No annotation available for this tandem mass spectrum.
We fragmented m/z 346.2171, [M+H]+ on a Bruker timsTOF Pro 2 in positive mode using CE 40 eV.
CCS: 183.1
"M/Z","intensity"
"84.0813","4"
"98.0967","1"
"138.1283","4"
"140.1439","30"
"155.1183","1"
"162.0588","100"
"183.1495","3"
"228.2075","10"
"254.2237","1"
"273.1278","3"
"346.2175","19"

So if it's [M+H]+, the molecule itself is 346.2171 - 1.0073 = 345.2098 Da.
Elemental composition C16H31N3O3S (+3.5 ppm, RDBE 3), picked from 23 formulas within 10 ppm.
What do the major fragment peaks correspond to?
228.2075 C12H26N3O+, loss of C4H6O2S
183.1495 C10H19N2O+, loss of C6H13NO2S
162.0588 C6H12NO2S+, loss of C10H20N2O
140.1439 C9H18N+, loss of C7H14N2O3S
138.1283 C9H16N+, loss of C7H16N2O3S
84.0813 C5H10N+, loss of C11H22N2O3S; tetrahydropyridinium (piperidine type)
In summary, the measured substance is CC(C)CN1CCC(NC(=O)CN(C)C2CCS(=O)(=O)C2)CC1, of composition C16H31N3O3S.
